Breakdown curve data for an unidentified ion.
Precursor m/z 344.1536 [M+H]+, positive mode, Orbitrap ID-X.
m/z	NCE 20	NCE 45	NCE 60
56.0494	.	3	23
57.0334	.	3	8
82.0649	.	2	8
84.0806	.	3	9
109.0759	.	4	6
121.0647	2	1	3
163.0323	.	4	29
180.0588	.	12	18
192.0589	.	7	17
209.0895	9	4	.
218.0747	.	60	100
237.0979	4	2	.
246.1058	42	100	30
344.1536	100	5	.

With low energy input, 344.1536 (C17H22N5OS+) is the prominent product ion; with high energy input, 218.0747 (C11H12N3S+) is.
FRAGMENTS	246.1058 C13H16N3S+, 218.0747 C11H12N3S+, 192.0589 C9H10N3S+, 180.0588 C8H10N3S+, 163.0323 C8H7N2S+, 56.0494 C3H6N+
FORMULA	C17H21N5OS
SMILES	C1(c2noc(CC)n2)CCCCN1c1ncnc2sc(C)c(C)c12
